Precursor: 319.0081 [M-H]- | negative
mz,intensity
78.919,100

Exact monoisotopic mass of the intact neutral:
320.0160
Candidate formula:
C14H13BrN2O2
Which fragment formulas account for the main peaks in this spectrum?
78.919 Br-
Elucidated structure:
O=C(NC(c1cncc(Br)c1)C1CC1)c1ccoc1
Which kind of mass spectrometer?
Bruker timsTOF Pro 2
Which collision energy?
60 eV
Collision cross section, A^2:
166.0
